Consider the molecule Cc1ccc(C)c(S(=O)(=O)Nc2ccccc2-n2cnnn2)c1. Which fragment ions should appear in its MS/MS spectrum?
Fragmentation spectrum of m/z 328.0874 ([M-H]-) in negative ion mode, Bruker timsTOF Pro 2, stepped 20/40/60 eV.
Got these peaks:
mz <- c(63.963, 105.071, 131.048, 169.033, 236.120, 300.082, 328.088)
h <- c(66, 140, 27, 999, 30, 79, 74)
Ion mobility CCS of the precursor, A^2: 171.2
